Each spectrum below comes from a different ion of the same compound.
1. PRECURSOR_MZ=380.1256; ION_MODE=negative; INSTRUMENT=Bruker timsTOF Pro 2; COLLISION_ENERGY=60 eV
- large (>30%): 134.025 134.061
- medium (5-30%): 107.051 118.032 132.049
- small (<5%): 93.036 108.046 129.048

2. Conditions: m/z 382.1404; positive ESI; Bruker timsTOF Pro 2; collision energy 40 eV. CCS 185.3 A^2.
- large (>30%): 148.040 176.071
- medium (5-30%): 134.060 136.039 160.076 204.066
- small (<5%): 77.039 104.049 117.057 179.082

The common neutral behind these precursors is 381.1329 from 380.1256 as [M-H]-, 381.1331 from 382.1404 as [M+H]+.
{"formula": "C20H19N3O5", "fragments": "from the [M-H]- precursor, 134.025 C7H4NO2-; 129.048 C8H5N2-; 118.032 C7H4NO-; 107.051 C7H7O-; 93.036 C6H5O-", "smiles": "NC(=O)C1CN(C(=O)CCCn2c(=O)oc3ccccc32)c2ccccc2O1"}
